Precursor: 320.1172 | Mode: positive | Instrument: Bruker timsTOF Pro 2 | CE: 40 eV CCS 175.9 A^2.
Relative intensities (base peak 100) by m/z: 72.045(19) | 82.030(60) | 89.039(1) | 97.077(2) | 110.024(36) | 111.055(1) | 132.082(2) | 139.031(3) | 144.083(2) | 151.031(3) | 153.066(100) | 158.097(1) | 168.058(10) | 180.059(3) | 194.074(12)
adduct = [M+H]+
neutral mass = 319.1088
precursor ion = C16H19ClN3O2+
fragments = 194.074 C11H13ClN+; 153.066 C7H9N2O2+; 110.024 C5H4NO2+; 82.030 C4H4NO+; 72.045 C3H6NO+
formula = C16H18ClN3O2
rdbe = 9
groups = amide, tertiary amine, benzene ring, aryl chloride
smiles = Cc1cc(C(=O)NCCN2CCc3c(Cl)cccc3C2)on1
